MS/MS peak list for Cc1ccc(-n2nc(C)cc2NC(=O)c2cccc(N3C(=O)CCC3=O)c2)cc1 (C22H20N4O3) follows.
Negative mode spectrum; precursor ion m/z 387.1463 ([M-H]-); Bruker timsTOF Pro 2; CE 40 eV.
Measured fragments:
LARGE [above 30% of base peak]: m/z 98.025 [C4H4NO2-]	387.147 [C22H19N4O3-]
MEDIUM [5-30%]: m/z 212.083 [C12H10N3O-]	200.035 [C11H6NO3-]	174.056 [C10H8NO2-]
SMALL [below 5%]: m/z 359.152 [C21H19N4O2-]	305.142 [C18H17N4O-]	185.071 [C11H9N2O-]
Collision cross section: 201.3
